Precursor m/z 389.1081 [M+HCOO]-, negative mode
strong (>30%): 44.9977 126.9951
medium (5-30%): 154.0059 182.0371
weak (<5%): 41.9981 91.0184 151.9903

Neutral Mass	344.1103
Formula	C16H19ClF2N2O2
Fragments	182.0371 C9H9ClNO-, 154.0059 C7H5ClNO-, 91.0184 C6H3O-
Smiles	C1CC(NC(=O)NC2CCC(F)(F)CC2)c2cccc(Cl)c2O1
Instrument	Orbitrap ID-X
Collision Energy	60% (normalized)
